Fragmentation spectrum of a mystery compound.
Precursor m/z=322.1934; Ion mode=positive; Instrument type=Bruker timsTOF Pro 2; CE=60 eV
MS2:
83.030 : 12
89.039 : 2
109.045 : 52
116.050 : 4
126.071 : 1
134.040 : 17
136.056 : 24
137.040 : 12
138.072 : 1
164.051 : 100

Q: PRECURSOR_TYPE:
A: [M+H]+
Q: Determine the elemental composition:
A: C17H24FN3O2
Q: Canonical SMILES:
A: Cc1c(F)cc(C(N)=O)cc1NCC(=O)NC1CCCCCC1
